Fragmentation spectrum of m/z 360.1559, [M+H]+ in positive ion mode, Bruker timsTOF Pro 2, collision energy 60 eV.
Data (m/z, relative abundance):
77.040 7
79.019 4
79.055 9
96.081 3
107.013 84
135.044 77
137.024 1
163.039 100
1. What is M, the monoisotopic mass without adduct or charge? 359.1481
2. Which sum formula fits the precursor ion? C18H22N3O5+
3. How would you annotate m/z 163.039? C9H7O3+
4. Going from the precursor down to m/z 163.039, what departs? C9H15N3O2
5. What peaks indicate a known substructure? 77.040 = phenyl
6. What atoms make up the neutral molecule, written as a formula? C18H21N3O5
7. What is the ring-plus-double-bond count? 10
8. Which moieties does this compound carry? amide, alcohol, benzene ring, piperidine
9. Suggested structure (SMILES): Cc1noc(CC2(O)CCCN(C(=O)c3ccc4c(c3)OCCO4)C2)n1
